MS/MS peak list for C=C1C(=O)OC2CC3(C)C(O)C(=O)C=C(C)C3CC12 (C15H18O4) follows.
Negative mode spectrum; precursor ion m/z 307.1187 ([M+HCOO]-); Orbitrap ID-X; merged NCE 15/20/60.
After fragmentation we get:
44.9978 97 CHO2-
217.1224 6 C14H17O2-
261.1118 100
